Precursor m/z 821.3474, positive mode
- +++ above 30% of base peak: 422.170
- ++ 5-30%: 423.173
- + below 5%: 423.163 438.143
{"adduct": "[2M+Na]+", "formula": "C21H25N3O5", "instrument": "Bruker timsTOF Pro 2", "collision_energy": "20 eV", "ccs": "266.0"}
